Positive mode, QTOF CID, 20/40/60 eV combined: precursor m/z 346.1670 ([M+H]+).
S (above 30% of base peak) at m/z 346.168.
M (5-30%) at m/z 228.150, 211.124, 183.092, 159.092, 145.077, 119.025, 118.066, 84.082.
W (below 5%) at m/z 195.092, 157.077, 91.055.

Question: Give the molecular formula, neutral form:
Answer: C20H19N5O
Question: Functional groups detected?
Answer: amide, nitrile, benzene ring, piperidine, imidazole
Question: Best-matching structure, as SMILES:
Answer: N#Cc1cc(C(=O)N2CCCCC2c2nc(-c3ccccc3)c[nH]2)c[nH]1
Question: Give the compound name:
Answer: 4-[2-(4-phenyl-1H-imidazol-2-yl)piperidine-1-carbonyl]-1H-pyrrole-2-carbonitrile
